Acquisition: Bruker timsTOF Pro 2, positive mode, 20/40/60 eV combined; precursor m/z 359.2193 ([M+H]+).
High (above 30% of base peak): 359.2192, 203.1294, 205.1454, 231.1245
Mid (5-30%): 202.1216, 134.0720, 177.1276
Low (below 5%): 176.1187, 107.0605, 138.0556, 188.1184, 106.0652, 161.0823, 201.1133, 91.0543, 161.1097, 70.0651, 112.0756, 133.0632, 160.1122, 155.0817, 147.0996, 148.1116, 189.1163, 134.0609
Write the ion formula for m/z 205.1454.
C11H17N4+
Which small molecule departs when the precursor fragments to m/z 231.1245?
C6H12N2O
Which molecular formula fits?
C18H26N6O2
What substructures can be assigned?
amide, aniline nitrogen, urea, pyrrolidine
What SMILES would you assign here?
NC(=O)C1CCC(NC(=O)N2CCc3nnc(N4CCCC4)cc3C2)C1
